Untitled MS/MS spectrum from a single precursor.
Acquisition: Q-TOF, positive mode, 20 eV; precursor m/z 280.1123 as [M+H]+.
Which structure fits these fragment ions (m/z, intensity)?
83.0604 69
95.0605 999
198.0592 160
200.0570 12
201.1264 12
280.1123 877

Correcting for [M+H]+, the parent compound comes out at 280.1123 - 1.0073 = 279.1050 Da.
Mass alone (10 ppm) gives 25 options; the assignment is C13H17N3O2S, error +3.1 ppm, RDBE 7.
Working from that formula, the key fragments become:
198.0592 C9H12NO2S+, loss of C4H6N2
95.0605 C5H7N2+, loss of C8H11NO2S
83.0604 C4H7N2+, loss of C9H11NO2S
Fragment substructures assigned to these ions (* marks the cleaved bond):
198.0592 *CNc1ccc(C)c(S(C)(=O)=O)c1
95.0605 *Cc1ccnn1C
83.0604 *c1ccnn1C
We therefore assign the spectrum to c1(CNc2ccc(C)c(S(C)(=O)=O)c2)ccnn1C, a compound of formula C13H17N3O2S.
